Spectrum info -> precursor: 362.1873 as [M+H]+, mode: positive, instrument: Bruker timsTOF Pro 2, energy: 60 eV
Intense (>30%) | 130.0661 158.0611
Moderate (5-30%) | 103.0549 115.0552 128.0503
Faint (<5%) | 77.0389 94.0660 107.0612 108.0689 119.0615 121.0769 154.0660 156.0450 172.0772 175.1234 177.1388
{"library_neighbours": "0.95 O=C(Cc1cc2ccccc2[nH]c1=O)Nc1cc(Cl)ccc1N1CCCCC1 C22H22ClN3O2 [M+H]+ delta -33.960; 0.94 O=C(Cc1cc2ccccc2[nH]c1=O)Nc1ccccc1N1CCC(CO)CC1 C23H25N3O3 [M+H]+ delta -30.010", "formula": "C22H23N3O2", "diagnostic_ions": "77.0389 = phenyl", "rdbe": "13", "groups": "amide; aniline nitrogen; benzene ring; pyridine; piperidine", "smiles": "O=C(Cc1cc2ccccc2[nH]c1=O)Nc1ccccc1N1CCCCC1"}
